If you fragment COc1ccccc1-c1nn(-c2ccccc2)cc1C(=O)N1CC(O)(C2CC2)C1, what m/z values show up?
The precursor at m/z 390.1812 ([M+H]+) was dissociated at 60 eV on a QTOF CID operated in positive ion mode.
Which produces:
277.098:9
262.074:100
261.067:44
236.059:6
234.078:8
206.082:5
206.061:7
205.073:9
146.060:8
130.065:11
104.050:6
77.038:9
CCS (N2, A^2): 200.6
